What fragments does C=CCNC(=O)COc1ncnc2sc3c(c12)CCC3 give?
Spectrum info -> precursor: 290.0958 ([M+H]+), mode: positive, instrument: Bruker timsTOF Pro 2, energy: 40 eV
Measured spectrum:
193.0436 100 C9H9N2OS+
175.0331 58 C9H7N2S+
205.0436 23 C10H9N2OS+
166.0328 16
104.0500 6
138.0378 6
177.0483 5 C9H9N2S+
195.0395 4
178.0329 4
176.0167 4 C9H6NOS+
150.0376 3
290.0964 3 C14H16N3O2S+
177.0273 3
98.0602 2 C5H8NO+
165.0252 2
Collision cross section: 169.3
